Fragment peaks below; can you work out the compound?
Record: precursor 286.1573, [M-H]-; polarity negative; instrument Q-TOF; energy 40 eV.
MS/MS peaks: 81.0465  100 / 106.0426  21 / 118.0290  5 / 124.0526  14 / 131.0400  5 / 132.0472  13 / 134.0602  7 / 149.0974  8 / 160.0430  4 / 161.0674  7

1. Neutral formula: C16H21N3O2
2. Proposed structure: CCCOc1ccc(CNC(=O)c2ccnn2C)c(C)c1
